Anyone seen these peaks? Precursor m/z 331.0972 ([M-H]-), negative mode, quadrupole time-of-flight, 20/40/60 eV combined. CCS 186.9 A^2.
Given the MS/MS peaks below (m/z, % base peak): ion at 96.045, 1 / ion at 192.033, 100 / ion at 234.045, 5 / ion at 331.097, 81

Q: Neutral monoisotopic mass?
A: 332.1040
Q: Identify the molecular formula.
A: C16H17ClN4O2
Q: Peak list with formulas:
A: 234.045 C11H9ClN3O-; 192.033 C9H7ClN3-
Q: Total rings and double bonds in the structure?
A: 10
Q: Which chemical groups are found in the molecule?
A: amide, lactam, benzene ring, pyrazole, aryl chloride
Q: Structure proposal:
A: O=C(CC1CCCC(=O)N1)Nc1ccn(-c2ccc(Cl)cc2)n1
